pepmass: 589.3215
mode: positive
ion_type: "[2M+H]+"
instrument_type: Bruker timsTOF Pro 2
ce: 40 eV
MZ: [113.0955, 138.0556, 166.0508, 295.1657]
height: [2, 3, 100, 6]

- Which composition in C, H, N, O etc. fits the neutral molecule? C15H22N2O4
- Give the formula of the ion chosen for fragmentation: C30H45N4O8+
- Double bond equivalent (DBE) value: 6
- Functional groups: amide; pyridine
- Can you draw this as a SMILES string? CCC1(NC(=O)Cn2c(C)cc(O)cc2=O)CCOCC1
